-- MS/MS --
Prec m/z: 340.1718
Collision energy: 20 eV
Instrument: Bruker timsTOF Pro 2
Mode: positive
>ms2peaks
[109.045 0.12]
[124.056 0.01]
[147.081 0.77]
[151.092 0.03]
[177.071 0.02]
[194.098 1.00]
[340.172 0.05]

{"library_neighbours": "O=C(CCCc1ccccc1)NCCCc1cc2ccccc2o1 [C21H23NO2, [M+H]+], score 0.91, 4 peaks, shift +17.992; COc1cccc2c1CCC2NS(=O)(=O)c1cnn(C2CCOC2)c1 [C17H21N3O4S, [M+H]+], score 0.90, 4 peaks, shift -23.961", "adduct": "[M+H]+", "neutral_mass": "339.1635", "candidate_formulas": "C13H29N3O3S2 (-1.5 ppm), C11H23F2N7OS (-2.2 ppm), C21H22FNO2 (+3.1 ppm), C14H27F2N3S2 (+9.1 ppm); 34 CHNOPSFCl formulas within 10 ppm", "formula": "C21H22FNO2", "precursor_ion": "C21H23FNO2+", "fragments": "194.098 C11H13FNO+; 147.081 C10H11O+; 109.045 C7H6F+", "groups": "amide; methoxy; benzene ring; aryl fluoride", "name": "1-[(2-fluorophenyl)methyl]-N-(4-methoxy-2,3-dihydro-1H-inden-1-yl)cyclopropane-1-carboxamide", "smiles": "COc1cccc2c1CCC2NC(=O)C1(Cc2ccccc2F)CC1"}
